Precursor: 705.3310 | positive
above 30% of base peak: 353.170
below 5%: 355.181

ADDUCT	[2M+H]+
FORMULA	C16H19F3N6
INSTRUMENT	Bruker timsTOF Pro 2
COLLISION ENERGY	40 eV
CCS	251.2
